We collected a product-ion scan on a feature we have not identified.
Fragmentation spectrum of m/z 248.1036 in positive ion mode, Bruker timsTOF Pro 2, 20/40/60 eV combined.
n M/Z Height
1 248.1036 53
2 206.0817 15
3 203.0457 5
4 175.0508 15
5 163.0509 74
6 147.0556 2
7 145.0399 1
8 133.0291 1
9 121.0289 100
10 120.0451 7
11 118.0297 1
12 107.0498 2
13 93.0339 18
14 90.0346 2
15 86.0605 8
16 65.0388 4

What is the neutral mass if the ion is [M+H]+? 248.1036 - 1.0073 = 247.0963 Da.
Mass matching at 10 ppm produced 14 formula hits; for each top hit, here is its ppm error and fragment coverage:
C9H14FN3O4 -2.1 ppm, 12%
C12H13N3O3 +2.6 ppm, 99%
C9H17ClF3NO +5.0 ppm, 39%
C7H14ClN7O +6.0 ppm, 87%
The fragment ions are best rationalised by C12H13N3O3 (delta +2.6 ppm, RDBE 8).
Given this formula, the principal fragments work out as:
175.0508 C9H7N2O2+, loss of C3H7NO
163.0509 C8H7N2O2+, loss of C4H7NO
120.0451 C7H6NO+, loss of C5H8N2O2
93.0339 C6H5O+, loss of C6H9N3O2
86.0605 C4H8NO+, loss of C8H6N2O2
Suggested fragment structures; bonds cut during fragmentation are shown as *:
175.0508 *COc1ccc(-c2nnco2)cc1
163.0509 *Oc1ccc(-c2nnco2)cc1
93.0339 *Oc1ccc(*)cc1
86.0605 *CC(=O)NCC
Answer: C12H13N3O3, c1cc(OCC(=O)NCC)ccc1-c1nnco1
